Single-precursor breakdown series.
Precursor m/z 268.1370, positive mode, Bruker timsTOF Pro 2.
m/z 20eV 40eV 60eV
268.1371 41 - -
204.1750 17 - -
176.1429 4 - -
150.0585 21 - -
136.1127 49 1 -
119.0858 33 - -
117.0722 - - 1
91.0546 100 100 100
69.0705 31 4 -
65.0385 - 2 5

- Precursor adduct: [M+H]+
- What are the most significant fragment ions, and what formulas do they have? 150.0585 C5H12NO2S+; 136.1127 C9H14N+; 119.0858 C9H11+; 91.0546 C7H7+; 69.0705 C5H9+
- Molecular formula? C14H21NO2S
- Connectivity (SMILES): C(CCc1ccccc1)NS(=O)(=O)CCC1CC1
